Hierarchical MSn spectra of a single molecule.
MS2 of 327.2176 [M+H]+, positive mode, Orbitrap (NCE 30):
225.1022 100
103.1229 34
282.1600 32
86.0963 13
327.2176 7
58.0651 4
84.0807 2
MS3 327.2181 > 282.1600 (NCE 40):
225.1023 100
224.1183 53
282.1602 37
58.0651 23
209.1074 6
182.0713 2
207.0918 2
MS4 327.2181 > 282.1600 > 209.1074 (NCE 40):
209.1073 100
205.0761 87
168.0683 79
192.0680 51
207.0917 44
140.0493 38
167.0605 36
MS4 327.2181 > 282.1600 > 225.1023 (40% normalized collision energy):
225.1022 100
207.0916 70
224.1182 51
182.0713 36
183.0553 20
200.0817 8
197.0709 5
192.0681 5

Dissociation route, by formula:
C19H27N4O+ -(C2H7N)-> C17H20N3O+ -(C3H7NO)-> C14H13N2+
C19H27N4O+ -(C2H7N)-> C17H20N3O+ -(C3H7N)-> C14H13N2O+
1. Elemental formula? C19H26N4O
2. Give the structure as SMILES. CN(C)CCCNC(=O)c1ccccc1-c1n[nH]c2c1CCCC2
